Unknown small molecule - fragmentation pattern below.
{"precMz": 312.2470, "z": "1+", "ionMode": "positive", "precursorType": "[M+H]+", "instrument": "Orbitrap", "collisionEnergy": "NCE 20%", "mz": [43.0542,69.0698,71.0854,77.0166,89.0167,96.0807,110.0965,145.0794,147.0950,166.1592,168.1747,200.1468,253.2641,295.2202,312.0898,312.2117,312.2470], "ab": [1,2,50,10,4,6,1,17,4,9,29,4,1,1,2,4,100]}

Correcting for [M+H]+, the parent compound comes out at 312.2470 - 1.0073 = 311.2397 Da.
My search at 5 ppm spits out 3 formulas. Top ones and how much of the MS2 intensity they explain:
C17H33N3S +0.7 ppm, 100%
C9H29N9O3 +1.2 ppm, 38%
C14H31F2N3O2 +4.1 ppm, 37%
C9H29N9O3 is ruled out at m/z 168.1747, a fragment that C17H33N3S explains as C11H22N+.
Formula C17H33N3S matches the most product ion signal (+0.7 ppm, 3 rings plus double bonds).
The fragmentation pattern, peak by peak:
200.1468 C11H22NS+, loss of C6H12N2
168.1747 C11H22N+, loss of C6H12N2S
166.1592 C11H20N+, loss of C6H14N2S
147.0950 C6H15N2S+, loss of C11H19N
145.0794 C6H13N2S+, loss of C11H21N
96.0807 C6H10N+, loss of C11H24N2S
89.0167 C2H5N2S+, loss of C15H29N
71.0854 C5H11+, loss of C12H23N3S
Which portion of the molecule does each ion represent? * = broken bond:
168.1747 *NC1(*)CCC(C(C)(C)CC)CC1
166.1592 *NC1(*)CCC(C(C)(C)CC)CC1
147.0950 *N=C(S)N(*)CCC(C)C
145.0794 *N=C(S)N(*)CCC(C)C
Answer: C17H33N3S, CCC(C)(C)C1CCC2(CC1)N=C(S)N(CCC(C)C)N2
